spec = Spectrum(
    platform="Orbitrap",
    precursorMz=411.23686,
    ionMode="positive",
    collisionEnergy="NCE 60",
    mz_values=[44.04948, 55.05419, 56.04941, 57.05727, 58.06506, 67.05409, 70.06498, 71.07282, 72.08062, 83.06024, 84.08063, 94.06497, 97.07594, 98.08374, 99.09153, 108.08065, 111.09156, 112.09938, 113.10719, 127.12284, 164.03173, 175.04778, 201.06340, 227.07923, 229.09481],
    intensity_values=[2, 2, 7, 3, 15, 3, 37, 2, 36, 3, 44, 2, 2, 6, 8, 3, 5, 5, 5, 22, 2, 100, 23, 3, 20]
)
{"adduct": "[M+H]+", "formula": "C21H29F3N4O", "rdbe": "8", "smiles": "c1cnc(N2CCC(OCC#CCN3CCN(CC)CC3)CC2)cc1C(F)(F)F"}
